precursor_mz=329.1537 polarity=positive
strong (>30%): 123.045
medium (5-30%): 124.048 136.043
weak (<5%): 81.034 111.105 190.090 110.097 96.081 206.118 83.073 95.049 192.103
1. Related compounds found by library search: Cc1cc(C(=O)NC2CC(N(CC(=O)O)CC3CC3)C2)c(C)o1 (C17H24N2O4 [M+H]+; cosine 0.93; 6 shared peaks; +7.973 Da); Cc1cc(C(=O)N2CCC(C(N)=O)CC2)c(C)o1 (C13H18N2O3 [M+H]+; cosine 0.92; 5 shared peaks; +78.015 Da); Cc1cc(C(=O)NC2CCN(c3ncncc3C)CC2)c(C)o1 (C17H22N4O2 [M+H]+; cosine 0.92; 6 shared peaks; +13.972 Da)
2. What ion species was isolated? [M+H]+
3. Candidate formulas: C15H24N2O4S (+2.3 ppm), C12H22F2N2O6 (+5.6 ppm), C15H25ClN4S (-7.4 ppm); 50 CHNOPSFCl formulas within 10 ppm
4. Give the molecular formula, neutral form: C15H24N2O4S
5. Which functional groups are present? amide, sulfone, tertiary amine, piperidine, furan
6. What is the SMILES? Cc1cc(C(=O)NC2CCN(CCS(C)(=O)=O)CC2)c(C)o1
7. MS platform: Bruker timsTOF Pro 2
8. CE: 40 eV
9. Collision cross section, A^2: 176.6
